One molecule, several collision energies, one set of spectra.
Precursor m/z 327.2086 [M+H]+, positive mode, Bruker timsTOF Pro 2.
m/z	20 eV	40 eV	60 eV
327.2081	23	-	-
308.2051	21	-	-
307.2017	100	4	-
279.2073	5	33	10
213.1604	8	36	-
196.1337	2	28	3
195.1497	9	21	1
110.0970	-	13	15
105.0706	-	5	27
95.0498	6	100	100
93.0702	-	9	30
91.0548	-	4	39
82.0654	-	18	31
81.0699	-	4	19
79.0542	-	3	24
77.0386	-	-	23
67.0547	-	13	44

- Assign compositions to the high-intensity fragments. 307.2017 C17H27N2O3+, 213.1604 C11H21N2O2+, 196.1337 C11H18NO2+, 195.1497 C11H19N2O+, 110.0970 C7H12N+, 93.0702 C7H9+, 91.0548 C7H7+, 82.0654 C5H8N+
- what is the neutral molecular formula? C17H27FN2O3
- Which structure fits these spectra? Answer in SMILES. C(C1CCN(C(=O)C2(F)CCCC2)CC1)C1OCCC1C(N)=O
